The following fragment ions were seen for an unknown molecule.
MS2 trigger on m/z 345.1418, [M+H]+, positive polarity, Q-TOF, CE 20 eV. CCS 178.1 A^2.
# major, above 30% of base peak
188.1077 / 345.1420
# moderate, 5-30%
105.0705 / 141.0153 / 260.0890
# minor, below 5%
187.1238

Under [M+H]+, neutral M equals 345.1418 - 1.0073 = 344.1345 Da.
Taking C19H18F2N2O2 from the 70 candidates at 10 ppm (+2.6 ppm error, RDBE 11).
Breaking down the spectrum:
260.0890 C15H12F2NO+, loss of C4H7NO
141.0153 C7H3F2O+, loss of C12H16N2O
Rough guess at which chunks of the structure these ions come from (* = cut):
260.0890 *Cc1ccccc1CNC(=O)c1cccc(F)c1F
141.0153 *C(=O)c1cccc(F)c1F
So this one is 2,3-difluoro-N-({2-[(2-oxopyrrolidin-1-yl)methyl]phenyl}methyl)benzamide, C19H18F2N2O2, with SMILES O=C(NCc1ccccc1CN1CCCC1=O)c1cccc(F)c1F.
